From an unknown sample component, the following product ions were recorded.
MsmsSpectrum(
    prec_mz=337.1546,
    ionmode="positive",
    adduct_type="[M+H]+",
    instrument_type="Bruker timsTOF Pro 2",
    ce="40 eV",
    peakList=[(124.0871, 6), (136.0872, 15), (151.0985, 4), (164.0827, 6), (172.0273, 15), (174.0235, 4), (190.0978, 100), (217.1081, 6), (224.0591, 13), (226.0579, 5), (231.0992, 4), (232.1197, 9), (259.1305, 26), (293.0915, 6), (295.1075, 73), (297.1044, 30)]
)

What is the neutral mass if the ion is [M+H]+? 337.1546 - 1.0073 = 336.1473 Da.
Elemental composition C15H21ClN6O (+2.3 ppm, RDBE 8), picked from 52 formulas within 10 ppm.
Breaking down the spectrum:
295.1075 C12H16ClN6O+, loss of propene (C3H6)
293.0915 C12H14ClN6O+, loss of C3H8
259.1305 C12H15N6O+, loss of C3H7Cl
224.0591 C10H11ClN3O+, loss of C5H11N3
190.0978 C10H12N3O+, loss of C5H10ClN3
172.0273 C6H7ClN3O+, loss of C9H15N3
136.0872 C7H10N3+, loss of C8H12ClN3O
Structural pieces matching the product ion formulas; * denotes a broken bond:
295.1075 *n1cnnc1C1CCN(c2cnn(C)c(=O)c2Cl)CC1
293.0915 *n1cnnc1C1CCN(c2cnn(C)c(=O)c2Cl)CC1
259.1305 *c1c(N2CCC(c3nncn3*)CC2)cnn(C)c1=O
224.0591 *C1CCN(c2cnn(C)c(=O)c2Cl)CC1
Formula C15H21ClN6O - structure CC(C)n1cnnc1C1CCN(c2cnn(C)c(=O)c2Cl)CC1.
